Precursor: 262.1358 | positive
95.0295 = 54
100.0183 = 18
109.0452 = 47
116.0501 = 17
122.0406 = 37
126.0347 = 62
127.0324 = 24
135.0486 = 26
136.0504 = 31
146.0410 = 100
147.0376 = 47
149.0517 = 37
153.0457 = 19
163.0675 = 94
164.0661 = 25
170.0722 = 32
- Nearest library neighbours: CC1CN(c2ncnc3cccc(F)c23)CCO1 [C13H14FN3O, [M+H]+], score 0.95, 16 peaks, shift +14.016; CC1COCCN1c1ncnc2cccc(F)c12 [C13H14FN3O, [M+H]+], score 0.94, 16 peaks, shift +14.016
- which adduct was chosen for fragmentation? [M+H]+
- Possible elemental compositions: C6H18ClF2N7 (+1.9 ppm), C14H16FN3O (+3.0 ppm), C8H18F3N3O3 (-5.8 ppm), C17H15N3 (+7.4 ppm), C11H20FN3OS (-9.9 ppm); 13 CHNOPSFCl formulas within 10 ppm
- Suggest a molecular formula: C14H16FN3O
- Assign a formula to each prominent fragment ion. 149.0517 C8H6FN2+; 147.0376 C8H4FN2+; 109.0452 C7H6F+
- Are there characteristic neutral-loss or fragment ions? 109.0452 = fluorobenzyl
- Structural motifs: benzene ring; morpholine; pyrimidine; aryl fluoride
- Enter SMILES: CC1(C)CN(c2ncnc3cccc(F)c23)CCO1
- Which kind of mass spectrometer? Bruker timsTOF Pro 2
- CE: 60 eV
- CCS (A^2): 153.9
